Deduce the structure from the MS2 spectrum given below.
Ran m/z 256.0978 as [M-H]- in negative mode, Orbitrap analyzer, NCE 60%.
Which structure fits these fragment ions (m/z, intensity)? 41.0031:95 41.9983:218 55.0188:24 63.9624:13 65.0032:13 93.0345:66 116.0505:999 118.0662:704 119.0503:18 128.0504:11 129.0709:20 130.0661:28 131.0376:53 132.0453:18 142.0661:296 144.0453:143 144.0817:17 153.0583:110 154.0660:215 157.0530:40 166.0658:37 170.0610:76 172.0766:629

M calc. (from [M-H]-): 256.0978 + 1.0073 = 257.1051 Da
13 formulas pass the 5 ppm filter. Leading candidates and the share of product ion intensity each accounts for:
C15H15NO3 -0.5 ppm, 100%
C6H17FN5O3P -0.9 ppm, 94%
C7H17ClFN5O2 -1.6 ppm, 78%
C10H16ClN5O +2.9 ppm, 59%
C9H16N5O2P +3.6 ppm, 98%
Looks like C15H15NO3 is the answer: fragments fit, -0.5 ppm, RDBE 9.
Fragments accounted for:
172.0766 C11H10NO-, loss of C4H4O2
154.0660 C11H8N-, loss of C4H6O3
153.0583 C11H7N-, loss of C4H7O3
144.0453 C9H6NO-, loss of C6H8O2
142.0661 C10H8N-, loss of C5H6O3
118.0662 C8H8N-, loss of C7H6O3
116.0505 C8H6N-, loss of C7H8O3
41.9983 CNO-, loss of C14H14O2; cyanate
41.0031 C2HO-, loss of C13H13NO2
Substructure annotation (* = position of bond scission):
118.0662 *C1CN(*)c2ccccc21
116.0505 *C1CN(*)c2ccccc21
The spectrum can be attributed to 1-{spiro[2.2]pentane-1-carbonyl}-2,3-dihydro-1H-indole-3-carboxylic acid, C15H15NO3, O=C(O)C1CN(C(=O)C2CC23CC3)c2ccccc21.
